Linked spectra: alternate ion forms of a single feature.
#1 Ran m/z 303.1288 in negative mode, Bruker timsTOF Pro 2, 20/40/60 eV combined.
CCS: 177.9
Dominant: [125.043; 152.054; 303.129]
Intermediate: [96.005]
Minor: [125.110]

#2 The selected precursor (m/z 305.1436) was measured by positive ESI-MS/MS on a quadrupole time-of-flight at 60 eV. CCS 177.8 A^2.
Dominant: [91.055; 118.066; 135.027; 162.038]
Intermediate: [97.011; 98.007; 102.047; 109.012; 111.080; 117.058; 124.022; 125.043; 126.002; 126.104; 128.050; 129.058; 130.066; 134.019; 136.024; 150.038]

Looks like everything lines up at 304.1361 from 303.1288 as [M-H]-, 304.1363 from 305.1436 as [M+H]+ neutral.
FORMULA	C15H20N4OS
FRAGMENTS	from the [M+H]+ precursor, 162.038 C9H8NS+, 136.024 C7H6NS+, 135.027 C8H7S+, 126.104 C6H12N3+, 126.002 C5H4NOS+
SMILES	N(C(=O)c1scnc1C1CCCC1)c1c(C)c(C)nn1C
